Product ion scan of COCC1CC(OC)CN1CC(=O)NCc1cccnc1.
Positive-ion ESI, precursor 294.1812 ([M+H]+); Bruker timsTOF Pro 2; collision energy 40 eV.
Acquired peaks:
strong (>30%): 158.119 [C8H16NO2+] 94.066 [C6H8N+] 126.092 [C7H12NO+]
medium (5-30%): 86.060 [C4H8NO+] 92.050 [C6H6N+] 97.065 [C6H9O+] 96.082 [C6H10N+] 71.049 [C4H7O+] 128.108 [C7H14NO+] 67.055 [C5H7+] 93.058 [C6H7N+] 135.056 [C7H7N2O+] 137.071 [C7H9N2O+] 80.049 [C5H6N+]
weak (<5%): 107.061 [C6H7N2+] 109.076 [C6H9N2+]
